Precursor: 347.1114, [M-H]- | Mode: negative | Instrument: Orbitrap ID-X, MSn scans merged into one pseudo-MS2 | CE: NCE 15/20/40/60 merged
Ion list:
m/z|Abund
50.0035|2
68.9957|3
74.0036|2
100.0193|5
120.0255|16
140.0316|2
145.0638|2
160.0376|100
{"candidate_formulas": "C12H25ClO9 (-0.1 ppm), C11H17FN6O6 (-2.0 ppm), C17H15F3N4O (-3.2 ppm); 44 CHNOPSFCl formulas within 5 ppm", "formula": "C17H15F3N4O", "groups": "urea, benzene ring, imidazole, trifluoromethyl", "smiles": "Cc1nc2cc(NC(=O)Nc3cccc(C(F)(F)F)c3)ccc2n1C"}
